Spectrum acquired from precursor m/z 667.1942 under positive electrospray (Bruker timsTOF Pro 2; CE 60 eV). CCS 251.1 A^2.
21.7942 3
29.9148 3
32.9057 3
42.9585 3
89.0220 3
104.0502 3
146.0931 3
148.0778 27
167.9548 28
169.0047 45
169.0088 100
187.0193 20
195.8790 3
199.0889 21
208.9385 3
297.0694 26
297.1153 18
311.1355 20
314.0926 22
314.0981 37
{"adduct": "[2M+H]+", "neutral_mass": "333.0947", "formula": "C16H16FN3O2S", "smiles": "O=C(c1csc(NC(C)=O)n1)N1CCC(F)(c2ccccc2)C1", "name": "N-[4-(3-fluoro-3-phenylpyrrolidine-1-carbonyl)-1,3-thiazol-2-yl]acetamide"}
